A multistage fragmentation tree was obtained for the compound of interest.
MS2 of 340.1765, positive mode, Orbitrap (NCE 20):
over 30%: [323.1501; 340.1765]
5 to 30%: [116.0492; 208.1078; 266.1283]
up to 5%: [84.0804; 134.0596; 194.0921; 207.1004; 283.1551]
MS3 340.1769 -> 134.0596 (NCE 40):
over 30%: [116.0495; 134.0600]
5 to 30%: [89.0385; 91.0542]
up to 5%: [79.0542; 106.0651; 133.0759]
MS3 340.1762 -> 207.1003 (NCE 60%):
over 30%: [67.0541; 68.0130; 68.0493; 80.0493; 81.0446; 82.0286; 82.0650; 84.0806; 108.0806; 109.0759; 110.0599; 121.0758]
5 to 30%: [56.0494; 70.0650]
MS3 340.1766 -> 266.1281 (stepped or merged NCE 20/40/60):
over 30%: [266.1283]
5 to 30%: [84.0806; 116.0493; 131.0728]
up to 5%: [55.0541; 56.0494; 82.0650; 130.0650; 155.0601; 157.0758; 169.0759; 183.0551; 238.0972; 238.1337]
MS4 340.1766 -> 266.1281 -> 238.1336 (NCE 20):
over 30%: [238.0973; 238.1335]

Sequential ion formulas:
C18H22N5O2+ -(C8H9N2)-> C10H13N3O2+
C18H22N5O2+ -(C2H6N2O)-> C16H16N3O+ -(CO)-> C15H16N3+
Ion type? [M+H]+. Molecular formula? C18H21N5O2. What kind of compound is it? Benzene and substituted derivatives / Benzonitriles. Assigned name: Alogliptin. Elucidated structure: Cn1c(=O)cc(N2CCCC(N)C2)n(Cc2ccccc2C#N)c1=O.
